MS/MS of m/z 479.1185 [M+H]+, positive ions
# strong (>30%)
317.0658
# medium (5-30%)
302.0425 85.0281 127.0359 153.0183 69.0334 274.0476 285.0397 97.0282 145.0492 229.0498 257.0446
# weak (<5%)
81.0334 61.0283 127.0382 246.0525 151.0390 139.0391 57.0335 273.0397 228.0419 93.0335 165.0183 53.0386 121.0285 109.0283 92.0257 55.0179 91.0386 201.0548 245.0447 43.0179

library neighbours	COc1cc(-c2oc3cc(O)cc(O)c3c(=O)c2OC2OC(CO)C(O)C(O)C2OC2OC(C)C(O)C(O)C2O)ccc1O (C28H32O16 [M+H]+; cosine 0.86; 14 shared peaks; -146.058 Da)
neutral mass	478.1111
formula	C22H22O12
fragments	317.0658 C16H13O7+, 302.0425 C15H10O7+, 285.0397 C15H9O6+, 274.0476 C14H10O6+, 153.0183 C7H5O4+, 97.0282 C5H5O2+, 85.0281 C4H5O2+, 69.0334 C4H5O+
class	Flavonoids / Flavonoid glycosides
np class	Shikimates and Phenylpropanoids; Flavonoids
smiles	COc1cc(-c2oc3cc(O)cc(O)c3c(=O)c2OC2OC(CO)C(O)C(O)C2O)ccc1O
name	isorhamnetin-3-O-glucoside
reported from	Ginkgo biloba, Brassica rapa, Anthyllis onobrychoides, Warburgia stuhlmannii, among others
instrument	Orbitrap ID-X
collision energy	NCE 15/20/60 merged
